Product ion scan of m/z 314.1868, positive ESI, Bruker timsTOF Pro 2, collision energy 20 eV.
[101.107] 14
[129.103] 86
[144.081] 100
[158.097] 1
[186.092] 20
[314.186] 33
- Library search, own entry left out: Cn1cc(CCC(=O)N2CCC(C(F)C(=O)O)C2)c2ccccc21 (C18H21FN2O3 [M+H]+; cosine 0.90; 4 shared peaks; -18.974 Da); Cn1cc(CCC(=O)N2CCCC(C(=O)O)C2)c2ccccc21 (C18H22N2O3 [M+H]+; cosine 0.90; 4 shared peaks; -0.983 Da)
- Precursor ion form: [M+H]+
- Which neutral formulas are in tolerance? C9H25FN7O2P (+1.2 ppm), C12H29Cl2N5 (-1.5 ppm), C18H23N3O2 (+1.6 ppm), C12H25F2N3O4 (-5.7 ppm), C11H20FN9O (+6.5 ppm); 26 CHNOPSFCl formulas within 10 ppm
- What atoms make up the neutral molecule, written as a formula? C18H23N3O2
- Determine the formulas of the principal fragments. 186.092 C12H12NO+, 144.081 C10H10N+, 129.103 C6H13N2O+, 101.107 C5H13N2+
- Connectivity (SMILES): CN1CCCN(C(=O)CCc2cn(C)c3ccccc23)CC1=O
- Name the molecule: 1-methyl-4-[3-(1-methyl-1H-indol-3-yl)propanoyl]-1,4-diazepan-2-one
